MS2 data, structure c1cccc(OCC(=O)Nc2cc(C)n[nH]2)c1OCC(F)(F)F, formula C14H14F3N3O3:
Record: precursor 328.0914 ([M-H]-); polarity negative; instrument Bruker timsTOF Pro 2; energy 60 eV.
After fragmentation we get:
m/z | relative abundance
:--- | :---
108.022 | 100
151.021 | 24
103.019 | 17
131.014 | 9
75.024 | 7
122.036 | 5
106.042 | 5
95.030 | 4
108.991 | 3
CCS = 181.6
